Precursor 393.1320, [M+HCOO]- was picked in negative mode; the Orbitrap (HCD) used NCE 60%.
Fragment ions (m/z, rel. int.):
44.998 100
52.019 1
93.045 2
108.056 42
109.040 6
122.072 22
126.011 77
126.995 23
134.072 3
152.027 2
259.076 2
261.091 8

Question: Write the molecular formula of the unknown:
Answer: C17H21ClN4O2
Question: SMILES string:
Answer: Cc1ccc(NCCNC(=O)C(C)(C)Oc2ccc(Cl)cc2)nn1
